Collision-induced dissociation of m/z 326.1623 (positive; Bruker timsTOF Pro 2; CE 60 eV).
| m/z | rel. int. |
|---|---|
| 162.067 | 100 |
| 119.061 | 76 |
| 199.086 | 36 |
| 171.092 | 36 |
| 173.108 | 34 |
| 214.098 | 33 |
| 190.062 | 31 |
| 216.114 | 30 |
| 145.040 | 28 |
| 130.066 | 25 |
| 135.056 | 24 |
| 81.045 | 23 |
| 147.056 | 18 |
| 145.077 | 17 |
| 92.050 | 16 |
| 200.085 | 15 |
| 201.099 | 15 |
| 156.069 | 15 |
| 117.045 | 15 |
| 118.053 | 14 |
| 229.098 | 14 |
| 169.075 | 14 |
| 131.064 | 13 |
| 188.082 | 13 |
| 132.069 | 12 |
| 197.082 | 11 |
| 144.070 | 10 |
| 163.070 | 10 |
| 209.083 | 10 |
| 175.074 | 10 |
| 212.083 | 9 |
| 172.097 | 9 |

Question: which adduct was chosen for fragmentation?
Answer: [M+H]+
Question: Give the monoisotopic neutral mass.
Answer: 325.1539
Question: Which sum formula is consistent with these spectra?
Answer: C17H19N5O2
Question: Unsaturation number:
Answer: 11
Question: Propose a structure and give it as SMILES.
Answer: NC(=O)c1ccc(N2CCCCC2)c(NC(=O)c2ccncn2)c1
